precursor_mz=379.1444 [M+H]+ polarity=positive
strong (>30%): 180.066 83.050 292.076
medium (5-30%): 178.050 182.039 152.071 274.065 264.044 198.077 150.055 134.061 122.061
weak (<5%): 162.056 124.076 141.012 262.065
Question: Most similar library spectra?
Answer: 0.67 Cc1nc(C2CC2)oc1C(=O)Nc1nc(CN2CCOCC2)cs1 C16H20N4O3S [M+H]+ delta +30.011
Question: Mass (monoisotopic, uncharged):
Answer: 378.1362
Question: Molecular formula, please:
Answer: C17H22N4O4S
Question: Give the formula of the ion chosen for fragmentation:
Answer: C17H23N4O4S+
Question: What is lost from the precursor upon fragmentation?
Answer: C4H9NO (morpholine) to 292.076
Question: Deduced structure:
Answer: O=C(Nc1nc(CN2CCOCC2)cs1)c1coc(C2CCOCC2)n1
Question: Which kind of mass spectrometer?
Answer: Bruker timsTOF Pro 2
Question: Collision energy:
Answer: 40 eV
Question: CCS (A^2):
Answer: 198.8
